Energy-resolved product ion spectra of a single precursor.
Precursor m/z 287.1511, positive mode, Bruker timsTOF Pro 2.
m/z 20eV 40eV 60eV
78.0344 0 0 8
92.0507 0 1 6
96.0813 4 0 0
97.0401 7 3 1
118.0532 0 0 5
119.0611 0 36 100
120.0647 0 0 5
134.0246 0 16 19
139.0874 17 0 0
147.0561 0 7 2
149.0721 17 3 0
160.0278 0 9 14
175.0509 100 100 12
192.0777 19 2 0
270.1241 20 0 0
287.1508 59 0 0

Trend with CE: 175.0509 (C9H7N2O2+) dominant early, 119.0611 (C7H7N2+) dominant late.
- Give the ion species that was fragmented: [M+H]+
- Main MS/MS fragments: 270.1241 C15H16N3O2+, 192.0777 C9H10N3O2+, 175.0509 C9H7N2O2+, 160.0278 C8H4N2O2+, 149.0721 C8H9N2O+, 139.0874 C7H11N2O+, 134.0246 C7H4NO2+, 119.0611 C7H7N2+
- Formula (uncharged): C15H18N4O2
- Predicted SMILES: Cn1cc(-c2ccoc2C(=O)N2CC3CCC3(N)C2)cn1
